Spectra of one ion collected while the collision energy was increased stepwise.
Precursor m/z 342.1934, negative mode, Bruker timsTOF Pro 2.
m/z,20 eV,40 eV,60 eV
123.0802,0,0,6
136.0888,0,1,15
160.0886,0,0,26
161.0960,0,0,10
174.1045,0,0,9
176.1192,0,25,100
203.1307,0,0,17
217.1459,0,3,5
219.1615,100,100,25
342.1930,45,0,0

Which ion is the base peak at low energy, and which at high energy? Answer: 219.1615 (C12H19N4-) and 176.1192 (C10H14N3-), respectively.
Question: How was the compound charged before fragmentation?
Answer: [M-H]-
Question: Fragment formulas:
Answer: 219.1615 C12H19N4-; 203.1307 C11H15N4-; 176.1192 C10H14N3-; 160.0886 C9H10N3-; 136.0888 C7H10N3-
Question: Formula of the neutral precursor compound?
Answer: C18H25N5O2
Question: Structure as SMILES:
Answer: Cc1cc(CC(=O)N2CC(c3nc(C(C)C)n[nH]3)C(C3CC3)C2)no1
